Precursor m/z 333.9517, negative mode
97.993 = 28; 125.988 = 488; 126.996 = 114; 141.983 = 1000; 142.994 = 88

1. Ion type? [M-H]-
2. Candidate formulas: C12H8Cl2FNO3S (+1.1 ppm), C10H10Cl2F3NS2 (+1.8 ppm), C8H4ClFN5O5P (-9.8 ppm); 71 CHNOPSFCl formulas within 10 ppm
3. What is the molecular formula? C12H8Cl2FNO3S
4. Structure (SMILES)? O=S(=O)(Nc1ccc(Cl)c(F)c1)c1cccc(Cl)c1O
5. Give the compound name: 3-chloro-N-(4-chloro-3-fluorophenyl)-2-hydroxybenzene-1-sulfonamide
6. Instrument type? Bruker timsTOF Pro 2
7. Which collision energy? 60 eV
8. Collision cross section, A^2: 175.3
